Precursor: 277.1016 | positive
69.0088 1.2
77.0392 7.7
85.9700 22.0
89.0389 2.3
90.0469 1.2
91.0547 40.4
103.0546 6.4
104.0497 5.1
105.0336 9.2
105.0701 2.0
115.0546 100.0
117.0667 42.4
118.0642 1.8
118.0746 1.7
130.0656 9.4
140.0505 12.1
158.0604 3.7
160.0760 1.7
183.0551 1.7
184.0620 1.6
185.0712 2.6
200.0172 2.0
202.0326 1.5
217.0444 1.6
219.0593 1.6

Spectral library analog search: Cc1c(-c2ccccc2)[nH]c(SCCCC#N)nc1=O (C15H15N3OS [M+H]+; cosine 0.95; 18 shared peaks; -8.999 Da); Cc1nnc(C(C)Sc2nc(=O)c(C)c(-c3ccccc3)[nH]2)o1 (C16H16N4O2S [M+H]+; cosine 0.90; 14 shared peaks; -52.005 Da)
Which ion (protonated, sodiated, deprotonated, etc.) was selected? [M+H]+
Candidate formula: C14H16N2O2S
The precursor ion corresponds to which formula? C14H17N2O2S+
What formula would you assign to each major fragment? 77.0392 C6H5+
Are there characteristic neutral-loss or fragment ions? 77.0392 = phenyl
Inferred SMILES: Cc1c(-c2ccccc2)[nH]c(SCCCO)nc1=O
Structure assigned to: 2-[(3-hydroxypropyl)sulfanyl]-5-methyl-6-phenyl-1,4-dihydropyrimidin-4-one
MS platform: Bruker timsTOF Pro 2
Collision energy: 60 eV
CCS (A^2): 159.8
